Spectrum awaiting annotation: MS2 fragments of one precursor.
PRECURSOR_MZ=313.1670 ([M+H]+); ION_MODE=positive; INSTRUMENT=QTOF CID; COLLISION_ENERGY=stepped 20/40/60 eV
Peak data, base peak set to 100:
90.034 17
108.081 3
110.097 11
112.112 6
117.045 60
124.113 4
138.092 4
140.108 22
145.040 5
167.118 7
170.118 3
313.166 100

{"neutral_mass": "312.1586", "precursor_ion": "C17H21N4O2+", "fragments": "167.118 C9H15N2O+, 140.108 C8H14NO+, 117.045 C7H5N2+, 110.097 C7H12N+, 90.034 C6H4N+", "formula": "C17H20N4O2", "rdbe": "10", "groups": "amide; lactam; nitrile; pyridine; pyrrolidine", "smiles": "Cc1nc(C(=O)N2CCC3(CCCN(C)C3=O)C2)ccc1C#N"}
